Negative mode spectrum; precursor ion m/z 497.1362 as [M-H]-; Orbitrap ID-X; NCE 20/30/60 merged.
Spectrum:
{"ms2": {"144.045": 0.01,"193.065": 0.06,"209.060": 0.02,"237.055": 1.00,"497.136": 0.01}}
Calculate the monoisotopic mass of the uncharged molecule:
498.1427
Formulas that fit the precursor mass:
C28H22N2O7 (+1.6 ppm), C23H32Cl2N4S2 (-2.1 ppm), C15H30ClF2N4O8P (-4.6 ppm), C18H24Cl2N10O3 (+5.0 ppm); 223 CHNOPSFCl formulas within 5 ppm
Neutral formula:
C28H22N2O7
Translate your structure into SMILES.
O=C(O)C(Cc1c[nH]c2ccc(O)cc12)NC(=O)COc1ccc2c(-c3ccccc3)cc(=O)oc2c1
Can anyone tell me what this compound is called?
EiM07-29406
